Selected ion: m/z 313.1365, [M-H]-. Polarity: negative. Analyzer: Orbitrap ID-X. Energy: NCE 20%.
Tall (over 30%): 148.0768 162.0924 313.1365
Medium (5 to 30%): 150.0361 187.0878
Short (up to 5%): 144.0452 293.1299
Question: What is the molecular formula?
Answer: C18H19FN2O2
Question: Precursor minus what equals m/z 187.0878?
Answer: C7H7FO
Question: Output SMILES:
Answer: O=C(COc1ccnc2c1CCCC2)NCc1ccccc1F
